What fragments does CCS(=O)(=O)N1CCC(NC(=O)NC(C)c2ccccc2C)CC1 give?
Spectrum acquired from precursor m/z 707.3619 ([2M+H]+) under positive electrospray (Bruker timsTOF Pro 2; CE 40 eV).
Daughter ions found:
- s over 30%: 193.101
- m 5 to 30%: 119.086; 236.107; 219.080; 176.075; 195.095
- w up to 5%: 220.080
